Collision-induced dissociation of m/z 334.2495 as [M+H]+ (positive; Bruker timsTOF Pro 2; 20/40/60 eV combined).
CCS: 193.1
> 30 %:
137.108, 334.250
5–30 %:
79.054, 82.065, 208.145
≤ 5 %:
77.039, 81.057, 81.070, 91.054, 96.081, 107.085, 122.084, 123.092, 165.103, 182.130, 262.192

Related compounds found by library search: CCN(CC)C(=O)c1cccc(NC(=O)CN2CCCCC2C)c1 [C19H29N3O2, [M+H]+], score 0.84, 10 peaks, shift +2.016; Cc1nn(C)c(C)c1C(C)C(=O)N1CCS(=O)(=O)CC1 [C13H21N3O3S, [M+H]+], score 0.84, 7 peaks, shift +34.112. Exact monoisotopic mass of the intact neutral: 333.2416. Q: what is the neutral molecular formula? C19H31N3O2. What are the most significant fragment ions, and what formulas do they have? 262.192 C15H24N3O+; 208.145 C11H18N3O+; 165.103 C9H13N2O+; 137.108 C8H13N2+; 82.065 C5H8N+; 79.054 C6H7+. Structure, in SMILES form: CCOC1CC(NC(=O)C(C)c2c(C)nn(C)c2C)C12CCCC2.
